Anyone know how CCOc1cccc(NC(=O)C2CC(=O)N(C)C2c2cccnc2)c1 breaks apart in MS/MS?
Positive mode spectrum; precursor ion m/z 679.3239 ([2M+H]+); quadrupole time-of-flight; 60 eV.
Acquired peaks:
118.0656 36 C8H8N+
121.0763 100 C7H9N2+
177.1051 8
203.0812 8 C11H11N2O2+
340.1655 49 C19H22N3O3+
Ion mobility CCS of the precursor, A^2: 249.2
